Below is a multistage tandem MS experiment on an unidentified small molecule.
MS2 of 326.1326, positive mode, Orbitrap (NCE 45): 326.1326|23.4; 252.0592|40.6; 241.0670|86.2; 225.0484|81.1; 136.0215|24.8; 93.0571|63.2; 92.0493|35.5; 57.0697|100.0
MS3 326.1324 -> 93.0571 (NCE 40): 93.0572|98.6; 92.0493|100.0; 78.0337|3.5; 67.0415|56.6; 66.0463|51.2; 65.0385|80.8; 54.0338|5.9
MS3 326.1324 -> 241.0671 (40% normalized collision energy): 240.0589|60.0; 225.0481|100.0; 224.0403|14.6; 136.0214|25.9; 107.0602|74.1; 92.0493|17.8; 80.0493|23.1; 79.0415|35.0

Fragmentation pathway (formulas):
C18H20N3OS+ -(C12H13N2OS)-> C6H7N+
Adduct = [M+H]+
Formula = C18H19N3OS
Smiles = CC(C)(C)C(=O)N(Cc1ccccn1)c1nc2ccccc2s1
